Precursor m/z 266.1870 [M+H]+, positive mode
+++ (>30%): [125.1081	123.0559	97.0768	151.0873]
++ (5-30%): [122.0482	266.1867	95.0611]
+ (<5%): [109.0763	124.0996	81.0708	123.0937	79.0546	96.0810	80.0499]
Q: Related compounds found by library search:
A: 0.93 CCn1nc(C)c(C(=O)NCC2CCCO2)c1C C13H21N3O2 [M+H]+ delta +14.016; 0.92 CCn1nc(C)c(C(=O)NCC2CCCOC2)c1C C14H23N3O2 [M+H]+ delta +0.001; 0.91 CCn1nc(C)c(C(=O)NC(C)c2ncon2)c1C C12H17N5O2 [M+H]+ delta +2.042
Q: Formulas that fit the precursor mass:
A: C11H24FN3O3 (-1.7 ppm), C14H23N3O2 (+2.6 ppm), C12H28NO3P (-3.6 ppm), C13H28ClNO2 (-4.3 ppm), C7H20FN9O (+8.4 ppm); 7 CHNOPSFCl formulas within 10 ppm
Q: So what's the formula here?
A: C14H23N3O2
Q: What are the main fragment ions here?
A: 125.1081 C7H13N2+, 123.0559 C6H7N2O+, 97.0768 C5H9N2+
Q: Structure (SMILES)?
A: CCn1nc(C)c(C(=O)NCC2CCOCC2)c1C
Q: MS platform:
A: Bruker timsTOF Pro 2
Q: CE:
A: 40 eV
Q: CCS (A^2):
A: 171.4
